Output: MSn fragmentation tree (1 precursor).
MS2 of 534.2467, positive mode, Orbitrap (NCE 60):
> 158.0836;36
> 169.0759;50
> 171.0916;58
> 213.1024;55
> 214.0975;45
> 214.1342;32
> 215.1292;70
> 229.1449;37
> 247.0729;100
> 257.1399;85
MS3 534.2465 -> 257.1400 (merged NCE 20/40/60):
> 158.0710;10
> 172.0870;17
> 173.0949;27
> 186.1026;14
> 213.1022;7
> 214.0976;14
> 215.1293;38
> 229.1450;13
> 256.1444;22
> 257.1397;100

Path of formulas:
C30H31F3N5O+ -(C16H14F3N)-> C14H17N4O+
ADDUCT: [M+H]+
FORMULA: C30H30F3N5O
NAME: ILK-IN-2
SMILES: C1CN(c2ccc(-n3nc(-c4ccc(-c5ccc(C(F)(F)F)cc5)cc4)cc3CCC(=O)NC)cc2)CCN1
